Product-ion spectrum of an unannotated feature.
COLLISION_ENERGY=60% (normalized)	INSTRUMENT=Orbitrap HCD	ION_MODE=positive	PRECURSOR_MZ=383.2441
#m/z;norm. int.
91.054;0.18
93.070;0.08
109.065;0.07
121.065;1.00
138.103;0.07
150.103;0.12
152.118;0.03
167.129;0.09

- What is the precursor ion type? [M+H]+
- Which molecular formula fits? C22H30N4O2
- Propose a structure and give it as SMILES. c1cccc(C2(C(=O)NCc3nnc4n3CCCCC4)CCCCC2)c1OC
- Name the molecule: 1-(2-methoxyphenyl)-N-({5H,6H,7H,8H,9H-[1,2,4]triazolo[4,3-a]azepin-3-yl}methyl)cyclohexane-1-carboxamide
